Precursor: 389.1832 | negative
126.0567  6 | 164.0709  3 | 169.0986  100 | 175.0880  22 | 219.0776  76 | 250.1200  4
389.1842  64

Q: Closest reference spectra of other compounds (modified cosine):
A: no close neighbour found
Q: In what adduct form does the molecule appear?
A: [M-H]-
Q: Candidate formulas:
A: C19H26N4O5 (+0.4 ppm), C11H30N6O7S (+2.1 ppm), C14H27ClN8O3 (+2.6 ppm); 88 CHNOPSFCl formulas within 10 ppm
Q: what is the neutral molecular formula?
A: C19H26N4O5
Q: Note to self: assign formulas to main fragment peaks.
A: 219.0776 C11H11N2O3-; 175.0880 C10H11N2O-; 169.0986 C8H13N2O2-
Q: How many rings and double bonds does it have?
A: 9
Q: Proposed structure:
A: Cc1nc(C2CC2)oc1C(=O)NCC1(O)CN(C(=O)C2CCC(=O)N(C)C2)C1
Q: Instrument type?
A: Bruker timsTOF Pro 2
Q: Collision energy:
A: 20 eV
Q: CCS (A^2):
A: 202.5
